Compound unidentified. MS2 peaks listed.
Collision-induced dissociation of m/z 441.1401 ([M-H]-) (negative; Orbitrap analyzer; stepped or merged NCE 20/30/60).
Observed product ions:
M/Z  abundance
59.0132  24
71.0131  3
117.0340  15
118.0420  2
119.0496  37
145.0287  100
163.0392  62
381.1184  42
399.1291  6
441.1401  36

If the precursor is [M-H]-, then M = 441.1401 + 1.0073 = 442.1474 Da.
120 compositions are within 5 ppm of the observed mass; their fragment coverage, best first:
C14H19FN10O6 +0.2 ppm, 100%
C20H26O11 -0.3 ppm, 100%
C16H22F4N4O6 -0.4 ppm, 100%
C23H29Cl2FO3 -0.9 ppm, 100%
C15H23N8O6P -1.0 ppm, 100%
Fragment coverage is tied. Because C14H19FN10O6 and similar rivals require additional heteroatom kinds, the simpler C20H26O11 is chosen (-0.3 ppm; RDBE 8).
Annotated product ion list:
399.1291 C18H23O10-, loss of ketene (C2H2O)
381.1184 C18H21O9-, loss of acetic acid (C2H4O2)
163.0392 C9H7O3-, loss of C11H18O8; coumarate
145.0287 C9H5O2-, loss of C11H20O9
119.0496 C8H7O-, loss of C12H18O10
117.0340 C8H5O-, loss of C12H20O10
59.0132 C2H3O2-, loss of C18H22O9; acetate or sugar cross-ring ion
This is Regaloside B (C20H26O11): CC(=O)OCC(COC(=O)C=Cc1ccc(O)cc1)OC1OC(CO)C(O)C(O)C1O
Which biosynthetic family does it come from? Shikimates and Phenylpropanoids; Phenylpropanoids (C6-C3); Cinnamic acids and derivatives
